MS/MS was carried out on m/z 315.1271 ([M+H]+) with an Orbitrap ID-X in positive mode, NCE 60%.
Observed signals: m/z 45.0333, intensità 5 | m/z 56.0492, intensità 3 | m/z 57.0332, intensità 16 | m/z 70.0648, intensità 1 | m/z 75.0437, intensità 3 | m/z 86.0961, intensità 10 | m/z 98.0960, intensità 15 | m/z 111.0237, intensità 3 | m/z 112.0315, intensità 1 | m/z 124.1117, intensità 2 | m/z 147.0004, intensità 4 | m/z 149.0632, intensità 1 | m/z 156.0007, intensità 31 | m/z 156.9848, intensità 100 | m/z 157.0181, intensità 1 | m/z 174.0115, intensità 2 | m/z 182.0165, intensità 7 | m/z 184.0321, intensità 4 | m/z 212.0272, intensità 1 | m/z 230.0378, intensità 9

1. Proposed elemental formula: C15H20ClFN2O2
2. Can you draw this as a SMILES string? O=C(NC(CO)CN1CCCCC1)c1cc(F)cc(Cl)c1
